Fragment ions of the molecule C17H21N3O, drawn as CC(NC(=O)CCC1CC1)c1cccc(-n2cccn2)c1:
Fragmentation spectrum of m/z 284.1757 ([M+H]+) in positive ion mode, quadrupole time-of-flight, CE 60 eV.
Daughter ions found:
major, over 30%: 77.040 / 103.055 / 115.055 / 127.055 / 129.058 / 143.074 / 144.081
